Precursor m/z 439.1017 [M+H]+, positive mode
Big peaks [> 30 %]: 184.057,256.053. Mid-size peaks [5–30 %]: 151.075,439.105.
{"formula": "C24H17ClF2N2O2", "precursor_ion": "C24H18ClF2N2O2+", "fragments": "184.057 C9H8F2NO+", "groups": "amide; lactam; benzene ring; aryl fluoride; aryl chloride", "smiles": "c1ccc2c(c1)C(=O)N1CCN(C(=O)c3ccc(F)c(F)c3)C21c1ccc(Cl)c(C)c1", "name": "(R)-VU 6008667", "instrument": "Orbitrap ID-X", "collision_energy": "NCE 20%"}
